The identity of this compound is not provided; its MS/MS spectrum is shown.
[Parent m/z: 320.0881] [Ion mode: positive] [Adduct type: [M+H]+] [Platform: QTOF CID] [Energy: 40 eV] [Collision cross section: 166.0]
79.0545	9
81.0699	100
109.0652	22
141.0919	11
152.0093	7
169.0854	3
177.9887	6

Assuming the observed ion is [M+H]+, M is 320.0881 - 1.0073 = 319.0808 Da.
Accurate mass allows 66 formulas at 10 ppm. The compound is C12H15F2N3O3S (+1.9 ppm, 6 rings plus double bonds).
Annotated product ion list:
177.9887 C4H2F2N3OS+, loss of C8H14O2
141.0919 C8H13O2+, loss of C4H3F2N3OS
109.0652 C7H9O+, loss of C5H7F2N3O2S
81.0699 C6H9+, loss of C6H7F2N3O3S
79.0545 C6H7+, loss of C6H9F2N3O3S
Cleaved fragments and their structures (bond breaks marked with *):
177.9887 *C(=O)Nc1nnc(C(F)F)s1
141.0919 *C1CCCC(C(=O)OC)C1
81.0699 *C1CCCC(*)C1
79.0545 *C1CCCC(*)C1
Annotation: C(=O)(Nc1nnc(C(F)F)s1)C1CCCC(C(=O)OC)C1, C12H15F2N3O3S
